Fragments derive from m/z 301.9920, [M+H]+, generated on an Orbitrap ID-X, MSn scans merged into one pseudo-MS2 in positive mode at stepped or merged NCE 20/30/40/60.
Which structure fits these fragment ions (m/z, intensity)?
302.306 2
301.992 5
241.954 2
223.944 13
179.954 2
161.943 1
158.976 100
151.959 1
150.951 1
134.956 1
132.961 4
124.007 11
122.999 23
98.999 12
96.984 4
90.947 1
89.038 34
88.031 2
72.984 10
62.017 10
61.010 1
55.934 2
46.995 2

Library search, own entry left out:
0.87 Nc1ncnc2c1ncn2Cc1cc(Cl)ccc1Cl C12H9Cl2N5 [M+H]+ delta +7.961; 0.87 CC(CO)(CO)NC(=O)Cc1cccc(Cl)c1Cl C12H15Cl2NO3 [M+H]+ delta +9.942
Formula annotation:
C11H9Cl2N3OS
Give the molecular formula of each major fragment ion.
158.976 C7H5Cl2+; 124.007 C7H5Cl+; 122.999 C7H4Cl+; 89.038 C7H5+
Best-matching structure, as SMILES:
Cc1n[nH]c(SCc2ccc(Cl)cc2Cl)nc1=O
Compound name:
3-((2,4-dichlorobenzyl)thio)-6-methyl-1,2,4-triazin-5(4H)-one
